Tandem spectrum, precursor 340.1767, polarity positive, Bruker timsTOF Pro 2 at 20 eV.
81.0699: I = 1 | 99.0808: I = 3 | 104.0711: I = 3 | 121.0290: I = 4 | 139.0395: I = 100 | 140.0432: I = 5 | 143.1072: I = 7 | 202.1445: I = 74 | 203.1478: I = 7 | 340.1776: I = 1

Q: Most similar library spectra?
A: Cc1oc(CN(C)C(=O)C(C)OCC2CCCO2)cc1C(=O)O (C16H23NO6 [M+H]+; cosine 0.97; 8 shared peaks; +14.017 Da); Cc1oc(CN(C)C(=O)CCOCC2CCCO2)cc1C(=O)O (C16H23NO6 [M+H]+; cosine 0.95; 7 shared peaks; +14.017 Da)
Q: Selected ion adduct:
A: [M+H]+
Q: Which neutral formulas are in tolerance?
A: C10H22F5N5O2 (+0.2 ppm), C18H21N5O2 (-0.3 ppm), C17H25NO6 (+3.6 ppm); 29 CHNOPSFCl formulas within 10 ppm
Q: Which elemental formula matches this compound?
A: C17H25NO6
Q: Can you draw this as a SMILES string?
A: Cc1oc(CN(C)C(=O)C(C)OCC2CCCCO2)cc1C(=O)O
